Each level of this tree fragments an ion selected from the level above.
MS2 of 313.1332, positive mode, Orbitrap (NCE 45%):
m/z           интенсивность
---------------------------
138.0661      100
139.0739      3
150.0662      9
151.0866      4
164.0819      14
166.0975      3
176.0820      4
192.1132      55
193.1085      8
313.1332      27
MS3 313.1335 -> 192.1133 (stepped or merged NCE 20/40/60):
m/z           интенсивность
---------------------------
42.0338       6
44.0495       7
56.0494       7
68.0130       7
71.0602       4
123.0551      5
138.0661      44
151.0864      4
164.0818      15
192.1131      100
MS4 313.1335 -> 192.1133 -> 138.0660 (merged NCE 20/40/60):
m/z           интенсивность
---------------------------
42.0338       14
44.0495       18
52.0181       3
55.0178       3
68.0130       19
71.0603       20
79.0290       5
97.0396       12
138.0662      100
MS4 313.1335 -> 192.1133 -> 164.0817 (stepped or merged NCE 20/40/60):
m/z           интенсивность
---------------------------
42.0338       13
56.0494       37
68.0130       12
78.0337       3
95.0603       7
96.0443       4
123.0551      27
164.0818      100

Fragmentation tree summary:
C13H21N4O3S+ -(C3H7NO2S)-> C10H14N3O+ -(C4H6)-> C6H8N3O+
C13H21N4O3S+ -(C3H7NO2S)-> C10H14N3O+ -(C2H4)-> C8H10N3O+
adduct	[M+H]+
formula	C13H20N4O3S
smiles	S(=O)(=O)(NC1CCN(c2cc(OC)ncn2)CC1)C1CC1
name	N-[1-(6-methoxypyrimidin-4-yl)piperidin-4-yl]cyclopropanesulfonamide
